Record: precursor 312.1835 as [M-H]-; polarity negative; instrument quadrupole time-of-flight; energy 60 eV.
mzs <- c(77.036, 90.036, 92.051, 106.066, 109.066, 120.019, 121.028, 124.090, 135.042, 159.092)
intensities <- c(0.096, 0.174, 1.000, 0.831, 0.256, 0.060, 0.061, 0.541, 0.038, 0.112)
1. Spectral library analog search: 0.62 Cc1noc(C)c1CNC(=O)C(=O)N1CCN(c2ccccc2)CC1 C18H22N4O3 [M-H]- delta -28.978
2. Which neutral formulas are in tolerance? C17H23N5O (+1.6 ppm), C14H24FN5O2 (-2.0 ppm), C17H31NS2 (+3.1 ppm); 17 CHNOPSFCl formulas within 10 ppm
3. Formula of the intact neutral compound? C17H23N5O
4. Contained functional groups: aniline nitrogen; urea; benzene ring; piperazine; pyrazole
5. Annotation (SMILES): CCc1cc(NC(=O)N2CCN(c3ccccc3)CC2)n(C)n1
